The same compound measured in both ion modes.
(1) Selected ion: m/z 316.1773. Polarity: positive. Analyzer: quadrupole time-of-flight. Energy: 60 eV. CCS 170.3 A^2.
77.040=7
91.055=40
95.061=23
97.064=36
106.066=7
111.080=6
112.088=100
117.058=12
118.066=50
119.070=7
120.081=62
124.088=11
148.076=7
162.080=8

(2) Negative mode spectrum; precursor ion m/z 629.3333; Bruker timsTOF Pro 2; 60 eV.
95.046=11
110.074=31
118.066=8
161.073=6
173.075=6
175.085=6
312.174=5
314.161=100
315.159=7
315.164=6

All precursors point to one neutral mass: 315.1700 from 316.1773 as [M+H]+, 315.1703 from 629.3333 as [2M-H]-.
Formula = C16H21N5O2
Fragments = from the [M+H]+ precursor, 120.081 C8H10N+, 118.066 C8H8N+, 112.088 C5H10N3+, 95.061 C5H7N2+, 91.055 C7H7+
Smiles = CNC(=O)c1cccc(NCC(=O)Nc2cc(C)nn2C)c1C
